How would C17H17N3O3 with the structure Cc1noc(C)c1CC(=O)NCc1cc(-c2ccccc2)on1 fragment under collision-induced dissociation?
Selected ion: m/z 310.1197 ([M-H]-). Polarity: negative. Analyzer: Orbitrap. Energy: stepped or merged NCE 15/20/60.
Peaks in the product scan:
m_z 144.045, relInt 100, ion C9H6NO-
m_z 102.034, relInt 19
m_z 65.998, relInt 17, ion C3NO-
m_z 310.120, relInt 3, ion C17H16N3O3-
m_z 41.003, relInt 3, ion C2HO-
